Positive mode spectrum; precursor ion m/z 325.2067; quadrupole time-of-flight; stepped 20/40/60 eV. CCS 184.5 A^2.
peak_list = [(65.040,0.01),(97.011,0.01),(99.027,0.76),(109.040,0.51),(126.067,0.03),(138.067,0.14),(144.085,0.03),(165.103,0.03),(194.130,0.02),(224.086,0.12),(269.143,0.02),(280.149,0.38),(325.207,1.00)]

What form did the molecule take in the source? [M+H]+. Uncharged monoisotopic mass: 324.1984. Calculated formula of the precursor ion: C16H29N4OS+. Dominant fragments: 280.149 C14H22N3OS+; 109.040 C5H5N2O+; 99.027 C5H7S+. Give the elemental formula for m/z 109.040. C5H5N2O+. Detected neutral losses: C2H7N (dimethylamine or ethylamine) to 280.149. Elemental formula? C16H28N4OS. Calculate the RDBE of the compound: 5. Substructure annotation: amide; tertiary amine; thioether; pyrazole. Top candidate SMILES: CN(C)C1(CNC(=O)c2cc(C)n(C(C)(C)C)n2)CCSC1.
